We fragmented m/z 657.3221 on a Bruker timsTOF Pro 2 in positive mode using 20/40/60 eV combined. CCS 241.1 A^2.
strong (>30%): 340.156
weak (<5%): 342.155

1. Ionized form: [2M+Na]+
2. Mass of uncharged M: 317.1661
3. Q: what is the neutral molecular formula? C15H27NO4S
